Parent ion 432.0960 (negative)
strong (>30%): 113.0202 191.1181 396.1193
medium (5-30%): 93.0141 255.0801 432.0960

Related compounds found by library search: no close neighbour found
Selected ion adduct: [M+Cl]-
Calculate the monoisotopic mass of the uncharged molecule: 397.1272
Candidate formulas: C15H25ClF5NOS (+0.1 ppm), C18H21F2N3O3S (-1.4 ppm), C18H18F3N3O4 (+4.2 ppm); 72 CHNOPSFCl formulas within 5 ppm
Formula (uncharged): C18H21F2N3O3S
Which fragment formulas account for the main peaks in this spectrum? 396.1193 C18H20F2N3O3S-, 191.1181 C11H15N2O-, 93.0141 C6H2F-
Compound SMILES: CC(C)CN1CCn2cc(S(=O)(=O)NCc3ccc(F)cc3F)cc2C1=O
MS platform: Orbitrap ID-X, MSn scans merged into one pseudo-MS2
Which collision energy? stepped or merged NCE 15/20/40/60
